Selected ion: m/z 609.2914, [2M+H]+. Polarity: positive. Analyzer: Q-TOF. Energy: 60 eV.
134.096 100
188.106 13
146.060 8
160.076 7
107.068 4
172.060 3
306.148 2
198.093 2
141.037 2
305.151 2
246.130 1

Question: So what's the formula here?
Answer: C16H20N2O4
Question: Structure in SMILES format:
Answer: CCc1ccc(N2CC(C(=O)NCC(=O)OC)CC2=O)cc1
